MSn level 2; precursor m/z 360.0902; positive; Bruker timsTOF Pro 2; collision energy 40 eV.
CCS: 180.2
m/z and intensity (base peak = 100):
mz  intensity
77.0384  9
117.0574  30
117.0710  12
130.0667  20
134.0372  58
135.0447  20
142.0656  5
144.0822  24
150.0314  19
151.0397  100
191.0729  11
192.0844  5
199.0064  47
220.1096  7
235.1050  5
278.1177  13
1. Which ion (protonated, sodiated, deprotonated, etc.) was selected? [M+H]+
2. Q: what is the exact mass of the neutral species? 359.0827
3. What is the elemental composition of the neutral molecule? C18H17NO5S
4. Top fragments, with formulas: 199.0064 C8H7O4S+; 151.0397 C8H7O3+; 144.0822 C10H10N+; 134.0372 C8H6O2+; 117.0574 C8H7N+
5. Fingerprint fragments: 135.0447 = methylenedioxybenzyl or methoxybenzoyl, 77.0384 = phenyl
6. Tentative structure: COc1cc(S(=O)(=O)N2CC3(CC3)c3ccccc32)ccc1C(=O)O
